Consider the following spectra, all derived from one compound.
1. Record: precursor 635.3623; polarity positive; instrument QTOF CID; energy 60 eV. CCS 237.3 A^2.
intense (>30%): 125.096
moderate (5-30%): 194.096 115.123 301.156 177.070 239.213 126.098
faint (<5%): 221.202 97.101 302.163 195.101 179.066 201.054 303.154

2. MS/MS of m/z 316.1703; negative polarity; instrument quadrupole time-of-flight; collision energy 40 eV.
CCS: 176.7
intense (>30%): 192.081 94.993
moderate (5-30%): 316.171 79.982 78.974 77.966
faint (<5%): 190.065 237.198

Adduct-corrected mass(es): 317.1775 from 635.3623 as [2M+H]+; 317.1776 from 316.1703 as [M-H]-.
What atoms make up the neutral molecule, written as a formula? C14H27N3O3S. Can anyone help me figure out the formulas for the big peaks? from the [2M+H]+ precursor, 301.156 C14H25N2O3S+; 239.213 C14H27N2O+; 194.096 C6H16N3O2S+; 125.096 C8H13O+; 115.123 C6H15N2+. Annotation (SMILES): C1(C(=O)N2CCCC(CNS(N)(=O)=O)C2)C(C)(C)C1(C)C.
